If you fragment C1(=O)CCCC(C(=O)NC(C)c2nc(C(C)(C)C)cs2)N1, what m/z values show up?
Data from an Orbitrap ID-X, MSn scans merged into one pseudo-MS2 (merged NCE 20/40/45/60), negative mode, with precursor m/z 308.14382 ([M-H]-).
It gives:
58.99598	17
81.97554	7 C3NS-
124.02263	20 C6H6NS-
125.03041	26 C6H7NS-
140.05378	100 C7H10NS-
308.14360	25 C15H22N3O2S-
